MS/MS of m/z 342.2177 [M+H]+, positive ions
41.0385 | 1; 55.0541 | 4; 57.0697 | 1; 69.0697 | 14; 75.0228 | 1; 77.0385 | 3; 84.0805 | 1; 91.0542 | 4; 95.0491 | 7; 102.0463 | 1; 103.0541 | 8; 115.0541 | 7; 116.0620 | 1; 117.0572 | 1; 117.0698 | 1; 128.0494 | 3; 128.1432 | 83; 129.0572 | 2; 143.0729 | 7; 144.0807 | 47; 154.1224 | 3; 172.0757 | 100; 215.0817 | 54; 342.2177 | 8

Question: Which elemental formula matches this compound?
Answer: C20H27N3O2
Question: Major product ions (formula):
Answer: 215.0817 C12H11N2O2+; 172.0757 C11H10NO+; 128.1432 C8H18N+
Question: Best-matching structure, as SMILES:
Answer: CC(C)C1CCCN(C(=O)NCc2cc3ccccc3n(C)c2=O)C1
Question: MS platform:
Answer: Orbitrap ID-X, MSn scans merged into one pseudo-MS2
Question: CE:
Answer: NCE 20/30/40/60 merged
